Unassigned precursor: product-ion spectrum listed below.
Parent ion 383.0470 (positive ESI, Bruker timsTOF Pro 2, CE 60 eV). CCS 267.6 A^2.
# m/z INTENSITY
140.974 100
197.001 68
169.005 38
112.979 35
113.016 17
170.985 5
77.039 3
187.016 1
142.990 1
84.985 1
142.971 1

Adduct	[M+H]+
Precursor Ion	C16H16ClN2O5S+
Diagnostic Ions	77.039 = phenyl
Formula	C16H15ClN2O5S
Smiles	CCOC(=O)Cc1csc(NC(=O)c2cc(Cl)c3c(c2)OCCO3)n1
